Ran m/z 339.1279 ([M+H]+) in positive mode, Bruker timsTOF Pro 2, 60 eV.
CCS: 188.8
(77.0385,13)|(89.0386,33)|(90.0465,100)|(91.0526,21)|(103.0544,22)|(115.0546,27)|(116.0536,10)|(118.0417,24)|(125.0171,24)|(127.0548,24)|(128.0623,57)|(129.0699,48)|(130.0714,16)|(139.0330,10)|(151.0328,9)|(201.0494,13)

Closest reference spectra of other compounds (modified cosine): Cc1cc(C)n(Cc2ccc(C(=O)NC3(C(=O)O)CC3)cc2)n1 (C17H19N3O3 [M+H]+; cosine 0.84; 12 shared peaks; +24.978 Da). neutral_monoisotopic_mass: 338.1201. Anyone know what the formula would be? C18H18N4OS. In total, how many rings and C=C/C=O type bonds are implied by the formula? 12. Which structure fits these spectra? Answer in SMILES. Cc1csc(N(C(=O)c2ccc(Cn3ccnc3)cc2)C2CC2)n1. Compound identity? N-cyclopropyl-4-[(1H-imidazol-1-yl)methyl]-N-(4-methyl-1,3-thiazol-2-yl)benzamide.
